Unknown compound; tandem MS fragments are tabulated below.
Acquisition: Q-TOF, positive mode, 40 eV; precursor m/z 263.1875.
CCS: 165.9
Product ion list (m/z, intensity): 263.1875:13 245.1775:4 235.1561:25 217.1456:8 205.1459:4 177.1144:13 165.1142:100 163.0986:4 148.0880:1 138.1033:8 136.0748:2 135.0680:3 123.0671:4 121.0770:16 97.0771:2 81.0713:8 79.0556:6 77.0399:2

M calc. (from [M+H]+): 263.1875 - 1.0073 = 262.1802 Da
Only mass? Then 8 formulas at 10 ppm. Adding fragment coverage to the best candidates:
C14H22N4O +3.3 ppm, 100%
C13H26O5 +8.4 ppm, 78%
C7H19FN10 +9.2 ppm, 86%
m/z 245.1775 fits C14H22N4O (as C14H21N4+) and rules out C7H19FN10.
Fragment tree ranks C14H22N4O first (+3.3 ppm, RDBE 6).
How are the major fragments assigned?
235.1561 C12H19N4O+, loss of ethylene (C2H4)
217.1456 C12H17N4+, loss of C2H6O
177.1144 C9H13N4+, loss of C5H10O
165.1142 C8H13N4+, loss of C6H10O
81.0713 C6H9+, loss of C8H14N4O
Each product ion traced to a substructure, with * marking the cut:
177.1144 *CNc1cc(N2CCCC2)ncn1
165.1142 *Nc1cc(N2CCCC2)ncn1
81.0713 *CC1(C*)CCC1
These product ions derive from OCC1(CNc2cc(N3CCCC3)ncn2)CCC1, molecular formula C14H22N4O.
